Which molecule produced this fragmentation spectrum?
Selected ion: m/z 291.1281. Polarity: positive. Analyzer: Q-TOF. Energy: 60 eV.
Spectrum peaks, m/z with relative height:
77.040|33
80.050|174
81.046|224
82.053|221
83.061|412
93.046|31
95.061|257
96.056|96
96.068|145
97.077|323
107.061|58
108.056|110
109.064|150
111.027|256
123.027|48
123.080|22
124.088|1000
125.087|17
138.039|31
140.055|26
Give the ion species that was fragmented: [M+H]+
State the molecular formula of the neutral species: C14H18N4OS
Proposed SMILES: CC(Nc1cnn(C)c1)C(=O)N1CCc2sccc2C1
